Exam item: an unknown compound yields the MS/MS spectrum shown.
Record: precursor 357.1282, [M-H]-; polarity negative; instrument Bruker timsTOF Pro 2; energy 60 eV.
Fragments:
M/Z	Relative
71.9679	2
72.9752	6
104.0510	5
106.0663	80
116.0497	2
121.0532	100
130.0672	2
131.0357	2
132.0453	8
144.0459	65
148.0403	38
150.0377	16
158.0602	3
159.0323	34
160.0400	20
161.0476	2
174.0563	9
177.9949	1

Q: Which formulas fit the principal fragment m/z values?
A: 160.0400 C9H6NO2-; 148.0403 C8H6NO2-; 144.0459 C9H6NO-; 121.0532 C7H7NO-; 106.0663 C7H8N-
Q: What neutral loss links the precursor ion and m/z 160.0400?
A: C10H15NOS
Q: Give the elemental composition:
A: C19H22N2O3S
Q: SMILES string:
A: COc1ccc(C)cc1NC(=O)CSCC(=O)Nc1ccc(C)cc1
